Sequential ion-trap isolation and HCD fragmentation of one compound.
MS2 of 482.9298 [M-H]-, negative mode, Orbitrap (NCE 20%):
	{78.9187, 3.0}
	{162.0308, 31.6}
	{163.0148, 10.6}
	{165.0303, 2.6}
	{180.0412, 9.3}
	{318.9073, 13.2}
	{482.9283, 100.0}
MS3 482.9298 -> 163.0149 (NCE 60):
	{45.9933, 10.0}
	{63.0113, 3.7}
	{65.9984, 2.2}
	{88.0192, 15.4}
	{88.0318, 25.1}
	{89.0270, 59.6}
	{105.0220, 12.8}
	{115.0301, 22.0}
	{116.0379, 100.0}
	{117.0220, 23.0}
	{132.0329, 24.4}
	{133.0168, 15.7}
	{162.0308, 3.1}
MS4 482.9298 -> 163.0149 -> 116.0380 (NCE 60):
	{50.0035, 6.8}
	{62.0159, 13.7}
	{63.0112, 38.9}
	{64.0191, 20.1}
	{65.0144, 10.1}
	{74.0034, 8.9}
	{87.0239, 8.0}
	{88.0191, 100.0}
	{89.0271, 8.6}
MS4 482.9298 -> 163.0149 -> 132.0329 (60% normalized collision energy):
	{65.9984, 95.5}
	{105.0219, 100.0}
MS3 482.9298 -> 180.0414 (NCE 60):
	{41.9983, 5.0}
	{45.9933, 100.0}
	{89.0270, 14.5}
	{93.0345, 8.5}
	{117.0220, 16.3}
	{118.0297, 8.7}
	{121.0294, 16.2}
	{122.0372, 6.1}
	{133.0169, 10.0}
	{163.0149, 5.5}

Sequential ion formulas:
C16H13Br2N4O4- -(C9H10Br2N2O)-> C7H3N2O3-
C16H13Br2N4O4- -(C9H7Br2NO)-> C7H6N3O3-
{"formula": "C16H14Br2N4O4", "name": "L67", "smiles": "Cc1c(Br)cc(NCC(=O)NN=Cc2cc([N+](=O)[O-])ccc2O)cc1Br"}
